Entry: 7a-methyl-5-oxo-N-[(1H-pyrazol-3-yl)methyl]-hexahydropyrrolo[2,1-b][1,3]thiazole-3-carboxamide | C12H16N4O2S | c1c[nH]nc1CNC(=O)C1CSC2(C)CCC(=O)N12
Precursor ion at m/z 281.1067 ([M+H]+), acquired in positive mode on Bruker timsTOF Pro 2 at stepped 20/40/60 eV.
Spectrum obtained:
• 263.097 — 100 C12H15N4OS+
• 156.049 — 93 C7H10NOS+
• 94.066 — 59 C6H8N+
• 81.045 — 39 C4H5N2+
• 128.054 — 25 C6H10NS+
• 183.059 — 17 C8H11N2OS+
• 281.106 — 16 C12H17N4O2S+
• 122.061 — 12 C7H8NO+
• 98.072 — 10 C4H8N3+
• 98.061 — 9 C5H8NO+
• 82.065 — 8 C5H8N+
CCS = 160.7
